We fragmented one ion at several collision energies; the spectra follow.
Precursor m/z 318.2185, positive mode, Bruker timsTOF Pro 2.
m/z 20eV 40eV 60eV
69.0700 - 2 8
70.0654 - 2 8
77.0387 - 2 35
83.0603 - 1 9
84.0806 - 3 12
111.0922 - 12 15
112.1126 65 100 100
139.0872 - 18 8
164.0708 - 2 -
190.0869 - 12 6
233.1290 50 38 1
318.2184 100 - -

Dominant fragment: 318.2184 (C18H28N3O2+) at low energy, 112.1126 (C7H14N+) at high energy.
Question: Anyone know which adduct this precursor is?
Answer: [M+H]+
Question: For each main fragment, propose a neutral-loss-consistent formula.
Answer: 233.1290 C13H17N2O2+, 190.0869 C11H12NO2+, 139.0872 C7H11N2O+, 112.1126 C7H14N+, 111.0922 C6H11N2+, 84.0806 C5H10N+, 77.0387 C6H5+
Question: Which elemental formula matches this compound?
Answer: C18H27N3O2
Question: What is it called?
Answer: phenyl 4-[2-(piperidin-1-yl)ethyl]piperazine-1-carboxylate
Question: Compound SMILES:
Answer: O=C(Oc1ccccc1)N1CCN(CCN2CCCCC2)CC1
